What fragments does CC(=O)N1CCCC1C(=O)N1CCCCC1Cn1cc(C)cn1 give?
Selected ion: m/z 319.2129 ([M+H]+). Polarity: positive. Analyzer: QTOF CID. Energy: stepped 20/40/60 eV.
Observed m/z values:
+++ [over 30%]: 237.1604; 126.0917; 112.0761; 70.0652
++ [5 to 30%]: 319.2130; 180.1501; 140.0711; 98.0965
Collision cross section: 171.2
